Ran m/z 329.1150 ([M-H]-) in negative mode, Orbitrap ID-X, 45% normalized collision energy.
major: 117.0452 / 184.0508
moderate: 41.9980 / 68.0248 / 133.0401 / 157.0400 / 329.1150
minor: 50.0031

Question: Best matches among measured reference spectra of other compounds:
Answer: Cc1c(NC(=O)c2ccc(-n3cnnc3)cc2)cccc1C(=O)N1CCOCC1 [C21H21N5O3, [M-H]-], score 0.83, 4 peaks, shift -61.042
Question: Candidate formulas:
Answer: C10H24ClN4O4P (-0.3 ppm), C17H24ClFOS (+0.7 ppm), C18H14N6O (-1.9 ppm), C13H25F2O3PS (-2.2 ppm), C20H23ClS (+4.2 ppm); 30 CHNOPSFCl formulas within 5 ppm
Question: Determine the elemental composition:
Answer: C18H14N6O
Question: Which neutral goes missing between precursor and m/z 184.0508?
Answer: C8H7N3
Question: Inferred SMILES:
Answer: O=C(Nc1ccc(-n2ccnc2)cc1)c1ccc(-n2cnnc2)cc1
